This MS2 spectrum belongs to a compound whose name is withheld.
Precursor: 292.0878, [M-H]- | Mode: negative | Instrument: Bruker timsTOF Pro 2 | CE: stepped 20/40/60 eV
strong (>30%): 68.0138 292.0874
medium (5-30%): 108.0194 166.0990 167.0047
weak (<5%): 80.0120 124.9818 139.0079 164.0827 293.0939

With [M-H]- as the ion type, we get M = 292.0878 + 1.0073 = 293.0951.
Taking C12H15N5O2S from the 35 candidates at 10 ppm (+1.5 ppm error, RDBE 8).
Identify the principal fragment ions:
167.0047 C5H3N4OS-, loss of C7H11NO
139.0079 C4H3N4S-, loss of C8H11NO2
68.0138 C3H2NO-, loss of C9H12N4OS
Compound: 4-{[5-(1,2-oxazol-3-yl)-1,3,4-thiadiazol-2-yl]amino}-1-(propan-2-yl)pyrrolidin-2-one. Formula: C12H15N5O2S. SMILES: CC(C)N1CC(Nc2nnc(-c3ccon3)s2)CC1=O.
Note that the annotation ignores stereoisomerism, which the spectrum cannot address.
